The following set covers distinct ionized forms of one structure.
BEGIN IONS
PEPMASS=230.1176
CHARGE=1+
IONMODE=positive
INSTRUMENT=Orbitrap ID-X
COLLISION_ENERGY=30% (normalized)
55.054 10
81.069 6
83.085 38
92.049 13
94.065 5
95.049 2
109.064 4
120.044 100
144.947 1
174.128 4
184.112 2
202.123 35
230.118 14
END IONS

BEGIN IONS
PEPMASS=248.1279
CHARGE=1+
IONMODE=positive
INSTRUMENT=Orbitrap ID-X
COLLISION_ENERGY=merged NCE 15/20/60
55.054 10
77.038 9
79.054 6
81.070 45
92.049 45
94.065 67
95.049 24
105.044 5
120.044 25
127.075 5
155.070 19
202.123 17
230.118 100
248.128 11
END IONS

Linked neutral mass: 247.1209 from 230.1176 as [M+H-H2O]+, 247.1206 from 248.1279 as [M+H]+
Formula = C14H17NO3
Fragments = from the [M+H]+ precursor, 230.118 C14H16NO2+; 120.044 C7H6NO+; 94.065 C6H8N+; 92.049 C6H6N+; 81.070 C6H9+
Smiles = O=C(O)C1CCCCC1C(=O)Nc1ccccc1
Name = 2-(phenylcarbamoyl)cyclohexane-1-carboxylic Acid
